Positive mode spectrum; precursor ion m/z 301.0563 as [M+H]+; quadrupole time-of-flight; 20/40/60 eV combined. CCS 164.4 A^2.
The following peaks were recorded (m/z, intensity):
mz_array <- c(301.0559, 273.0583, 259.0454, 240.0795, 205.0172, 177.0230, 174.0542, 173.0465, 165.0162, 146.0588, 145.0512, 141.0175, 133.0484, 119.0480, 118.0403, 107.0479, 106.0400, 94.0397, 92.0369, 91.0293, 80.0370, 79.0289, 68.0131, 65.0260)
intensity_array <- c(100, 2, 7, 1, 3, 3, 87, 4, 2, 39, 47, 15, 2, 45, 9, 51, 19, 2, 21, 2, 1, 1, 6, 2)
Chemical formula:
C14H9FN4OS
Deduced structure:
N#Cc1cnn2c(O)cc(CSc3ccccc3F)nc12
